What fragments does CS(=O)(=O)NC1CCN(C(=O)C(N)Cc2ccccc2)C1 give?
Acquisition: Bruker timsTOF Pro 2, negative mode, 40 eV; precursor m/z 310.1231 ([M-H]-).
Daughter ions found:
63.9632 26
78.9730 21
78.9857 25
93.9972 100
109.0410 7
134.0277 16
148.0554 2
163.0550 27
163.0599 6
293.0970 3
